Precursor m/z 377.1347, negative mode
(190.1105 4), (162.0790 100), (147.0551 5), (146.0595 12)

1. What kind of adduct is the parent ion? [M-H]-
2. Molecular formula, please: C17H17F3N6O
3. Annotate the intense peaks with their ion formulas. 162.0790 C7H8N5-; 146.0595 C9H8NO-
4. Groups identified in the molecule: amide; benzene ring; imidazole; pyrimidine; trifluoromethyl
5. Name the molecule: 2-[6-(dimethylamino)-9H-purin-9-yl]-N-[2-(trifluoromethyl)phenyl]propanamide
6. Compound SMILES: CC(C(=O)Nc1ccccc1C(F)(F)F)n1cnc2c(N(C)C)ncnc21
7. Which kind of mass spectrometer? Bruker timsTOF Pro 2
8. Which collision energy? 40 eV
9. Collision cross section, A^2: 186.3
